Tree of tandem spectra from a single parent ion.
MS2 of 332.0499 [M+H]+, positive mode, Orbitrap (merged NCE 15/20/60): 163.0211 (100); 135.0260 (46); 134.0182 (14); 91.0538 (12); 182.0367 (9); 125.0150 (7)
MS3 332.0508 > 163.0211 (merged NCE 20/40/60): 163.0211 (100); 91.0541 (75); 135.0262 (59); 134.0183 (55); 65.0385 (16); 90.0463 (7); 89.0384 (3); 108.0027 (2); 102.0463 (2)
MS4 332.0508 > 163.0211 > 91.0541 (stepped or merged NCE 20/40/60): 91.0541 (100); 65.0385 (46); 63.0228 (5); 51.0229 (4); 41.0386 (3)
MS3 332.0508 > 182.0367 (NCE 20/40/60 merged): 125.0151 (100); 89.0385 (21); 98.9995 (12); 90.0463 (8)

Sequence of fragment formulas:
C17H15ClNO2S+ -(C8H8ClNO)-> C9H7OS+ -(C2OS)-> C7H7+
C17H15ClNO2S+ -(C8H6OS)-> C9H9ClNO+
Question: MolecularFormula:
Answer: C17H14ClNO2S
Question: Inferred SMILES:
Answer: O=C(Cc1ccccc1Cl)NCc1cc(-c2ccoc2)cs1
